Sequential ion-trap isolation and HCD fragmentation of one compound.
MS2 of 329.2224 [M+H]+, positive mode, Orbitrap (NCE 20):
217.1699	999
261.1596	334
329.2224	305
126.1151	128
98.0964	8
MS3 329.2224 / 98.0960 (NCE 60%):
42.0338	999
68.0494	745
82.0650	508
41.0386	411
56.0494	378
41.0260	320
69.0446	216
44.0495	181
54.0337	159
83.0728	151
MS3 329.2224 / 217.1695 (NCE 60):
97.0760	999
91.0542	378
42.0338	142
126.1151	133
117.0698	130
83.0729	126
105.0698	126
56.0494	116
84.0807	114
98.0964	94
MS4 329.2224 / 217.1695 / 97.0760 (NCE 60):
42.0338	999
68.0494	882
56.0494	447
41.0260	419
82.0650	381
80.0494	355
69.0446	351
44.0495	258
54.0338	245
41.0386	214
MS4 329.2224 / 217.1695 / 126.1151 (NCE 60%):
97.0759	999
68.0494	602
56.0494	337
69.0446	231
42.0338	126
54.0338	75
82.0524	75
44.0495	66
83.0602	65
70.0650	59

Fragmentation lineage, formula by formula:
C20H29N2O2+, minus C14H17NO2 gives C6H12N+
C20H29N2O2+, minus C6H8O2 gives C14H21N2+, minus C9H12 gives C5H9N2+
C20H29N2O2+, minus C6H8O2 gives C14H21N2+, minus C7H7 gives C7H14N2+
Provide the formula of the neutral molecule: C20H28N2O2. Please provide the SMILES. O=C(OC1CCCC1)N1CCN(C2CC2)CC1Cc1ccccc1. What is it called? cyclopentyl 2-benzyl-4-cyclopropylpiperazine-1-carboxylate.
